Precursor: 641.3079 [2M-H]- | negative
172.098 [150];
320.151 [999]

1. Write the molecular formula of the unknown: C17H23NO5
2. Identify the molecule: 3-[2-(4-methoxyphenyl)-N-(oxan-4-yl)acetamido]propanoic acid
3. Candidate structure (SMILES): COc1ccc(CC(=O)N(CCC(=O)O)C2CCOCC2)cc1
4. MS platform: Bruker timsTOF Pro 2
5. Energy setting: 20 eV
6. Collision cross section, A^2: 250.1
